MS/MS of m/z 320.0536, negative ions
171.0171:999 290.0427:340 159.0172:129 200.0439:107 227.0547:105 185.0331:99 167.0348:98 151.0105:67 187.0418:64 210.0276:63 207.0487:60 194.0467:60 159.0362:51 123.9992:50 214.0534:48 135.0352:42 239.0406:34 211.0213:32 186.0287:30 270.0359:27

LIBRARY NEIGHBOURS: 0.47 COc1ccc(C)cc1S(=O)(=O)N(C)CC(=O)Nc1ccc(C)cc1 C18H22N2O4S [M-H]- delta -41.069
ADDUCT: [M-H]-
NEUTRAL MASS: 321.0604
CANDIDATE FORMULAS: C10H12FN3O8 (+0.1 ppm), C22H11NS (-1.1 ppm), C11H11ClF3N5O (+1.4 ppm); 76 CHNOPSFCl formulas within 10 ppm
FORMULA: C11H11ClF3N5O
RDBE: 7
GROUPS: alcohol, pyridine, trifluoromethyl, aryl chloride
SMILES: Cn1cnnc1C(CO)Nc1ncc(C(F)(F)F)cc1Cl
INSTRUMENT: Bruker timsTOF Pro 2
COLLISION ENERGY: 40 eV
CCS: 163.7
